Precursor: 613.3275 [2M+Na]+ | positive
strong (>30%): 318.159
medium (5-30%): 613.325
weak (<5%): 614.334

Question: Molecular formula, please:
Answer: C18H21N3O
Question: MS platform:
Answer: Bruker timsTOF Pro 2
Question: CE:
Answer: 20 eV
Question: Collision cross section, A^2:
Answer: 270.6
